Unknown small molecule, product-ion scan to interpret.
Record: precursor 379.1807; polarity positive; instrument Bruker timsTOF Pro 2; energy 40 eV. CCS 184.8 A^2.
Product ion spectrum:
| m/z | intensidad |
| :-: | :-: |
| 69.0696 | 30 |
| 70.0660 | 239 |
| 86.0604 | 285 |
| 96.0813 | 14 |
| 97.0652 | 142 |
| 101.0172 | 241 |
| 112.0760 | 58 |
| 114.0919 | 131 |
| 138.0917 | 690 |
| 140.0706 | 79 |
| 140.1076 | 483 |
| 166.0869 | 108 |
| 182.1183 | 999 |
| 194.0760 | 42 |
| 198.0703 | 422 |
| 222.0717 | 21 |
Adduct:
[M+H]+
Uncharged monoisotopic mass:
378.1726
Assign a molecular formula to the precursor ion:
C18H27N4O3S+
Calculated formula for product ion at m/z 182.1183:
C10H16NO2+
Characteristic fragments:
70.0660 = pyrrolinium (proline/pyrrolidine immonium)
Elemental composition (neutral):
C18H26N4O3S
Substructure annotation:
amide; pyrrolidine; thiazole
Top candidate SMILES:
CC(CC(=O)N1CCCC1C(=O)Nc1nccs1)NC(=O)C1CCCC1
